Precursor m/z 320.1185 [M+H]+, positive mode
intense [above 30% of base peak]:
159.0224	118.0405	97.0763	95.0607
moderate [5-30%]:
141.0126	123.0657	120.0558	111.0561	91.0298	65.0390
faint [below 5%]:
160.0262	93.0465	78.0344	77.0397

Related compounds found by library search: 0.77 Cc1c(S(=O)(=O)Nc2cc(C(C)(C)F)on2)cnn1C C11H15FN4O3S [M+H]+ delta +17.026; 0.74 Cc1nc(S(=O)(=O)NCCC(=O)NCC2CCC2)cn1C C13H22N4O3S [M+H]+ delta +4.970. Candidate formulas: C14H17N5O2S (+2.9 ppm), C13H21NO6S (+7.1 ppm), C8H17ClF3N7O (-7.2 ppm), C11H13N9O3 (-9.1 ppm); 55 CHNOPSFCl formulas within 10 ppm. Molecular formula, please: C14H17N5O2S. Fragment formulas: 159.0224 C5H7N2O2S+, 118.0405 C6H4N3+, 97.0763 C5H9N2+, 95.0607 C5H7N2+, 91.0298 C5H3N2+. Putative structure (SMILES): Cc1nn(C(C)C)c(C)c1S(=O)(=O)Nc1ccnc(C#N)c1. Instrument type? Bruker timsTOF Pro 2. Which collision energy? 60 eV. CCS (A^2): 181.0.
